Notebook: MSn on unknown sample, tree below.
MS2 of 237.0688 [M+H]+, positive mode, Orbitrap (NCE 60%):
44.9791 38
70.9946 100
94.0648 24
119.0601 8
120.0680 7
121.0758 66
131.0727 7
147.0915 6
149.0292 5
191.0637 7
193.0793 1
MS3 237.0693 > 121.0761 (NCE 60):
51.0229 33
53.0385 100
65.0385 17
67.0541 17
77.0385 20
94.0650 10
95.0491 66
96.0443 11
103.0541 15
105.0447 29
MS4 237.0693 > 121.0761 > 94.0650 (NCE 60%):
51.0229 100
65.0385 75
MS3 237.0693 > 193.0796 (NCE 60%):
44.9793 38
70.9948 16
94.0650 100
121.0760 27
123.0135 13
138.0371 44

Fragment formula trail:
C11H13N2O2S+ -(CO2)-> C10H13N2S+
Question: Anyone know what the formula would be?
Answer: C11H12N2O2S
Question: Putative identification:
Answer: 2-[2-(2,5-dimethyl-1H-pyrrol-1-yl)-1,3-thiazol-4-yl]acetic acid
Question: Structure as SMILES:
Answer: Cc1ccc(C)n1-c1nc(CC(=O)O)cs1
